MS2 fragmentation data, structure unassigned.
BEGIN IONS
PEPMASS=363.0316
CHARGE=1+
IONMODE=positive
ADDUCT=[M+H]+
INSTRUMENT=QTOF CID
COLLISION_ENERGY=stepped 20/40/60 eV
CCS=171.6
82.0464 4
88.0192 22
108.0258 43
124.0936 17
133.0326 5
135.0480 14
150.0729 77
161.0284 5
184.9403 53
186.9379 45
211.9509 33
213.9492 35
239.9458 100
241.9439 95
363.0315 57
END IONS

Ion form [M+H]+; neutral M computed as 363.0316 - 1.0073 = 362.0243.
Elemental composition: C14H14BrF3N2O, +0.5 ppm, RDBE 7.
Identify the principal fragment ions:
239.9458 C9H4BrFNO+, loss of C5H11F2N
211.9509 C8H4BrFN+, loss of C6H11F2NO
161.0284 C9H4FNO+, loss of C5H11BrF2N
150.0729 C6H10F2NO+, loss of C8H5BrFN
135.0480 C8H6FN+, loss of C6H9BrF2NO
133.0326 C8H4FN+, loss of C6H11BrF2NO
124.0936 C5H12F2N+, loss of C9H3BrFNO
108.0258 C3H4F2NO+, loss of C11H11BrFN
88.0192 C3H3FNO+, loss of C11H12BrF2N
Top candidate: 6-bromo-N-(2,2-difluoroethyl)-4-fluoro-N-propyl-1H-indole-2-carboxamide, C14H14BrF3N2O, SMILES CCCN(CC(F)F)C(=O)c1cc2c(F)cc(Br)cc2[nH]1
